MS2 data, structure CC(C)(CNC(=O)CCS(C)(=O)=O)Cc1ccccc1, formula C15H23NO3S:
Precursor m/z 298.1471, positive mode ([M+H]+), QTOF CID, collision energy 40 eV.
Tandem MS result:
91.0545 999 C7H7+
105.0703 432
73.0288 98
72.0450 80 C3H6NO+
164.1437 61 C11H18N+
135.0113 34 C4H7O3S+
218.1550 33 C14H20NO+
Collision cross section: 168.1
